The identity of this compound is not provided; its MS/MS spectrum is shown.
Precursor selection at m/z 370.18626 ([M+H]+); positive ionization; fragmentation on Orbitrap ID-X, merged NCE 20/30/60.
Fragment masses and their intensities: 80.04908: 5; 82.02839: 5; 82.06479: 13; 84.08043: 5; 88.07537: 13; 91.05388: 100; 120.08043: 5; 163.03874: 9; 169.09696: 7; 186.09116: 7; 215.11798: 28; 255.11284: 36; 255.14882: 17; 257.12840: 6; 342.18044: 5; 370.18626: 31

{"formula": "C19H23N5O3", "smiles": "O=C1CC(Cn2cc(C(=O)N3CCOCC3)nn2)CN1Cc1ccccc1"}
